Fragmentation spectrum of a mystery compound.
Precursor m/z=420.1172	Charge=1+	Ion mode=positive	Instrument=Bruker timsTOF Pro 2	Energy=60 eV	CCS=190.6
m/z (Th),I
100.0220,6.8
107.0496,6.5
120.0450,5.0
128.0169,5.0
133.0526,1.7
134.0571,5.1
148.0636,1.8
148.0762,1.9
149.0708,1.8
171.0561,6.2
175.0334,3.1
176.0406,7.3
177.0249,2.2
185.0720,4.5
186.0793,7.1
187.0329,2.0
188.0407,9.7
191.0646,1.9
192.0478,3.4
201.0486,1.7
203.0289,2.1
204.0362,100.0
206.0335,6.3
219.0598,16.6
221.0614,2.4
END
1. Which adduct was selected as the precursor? [M+H]+
2. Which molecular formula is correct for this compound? C18H21N5O3S2
3. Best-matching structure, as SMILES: CCCn1c(SCc2csc(N(C(C)=O)c3ccccc3OC)n2)n[nH]c1=O
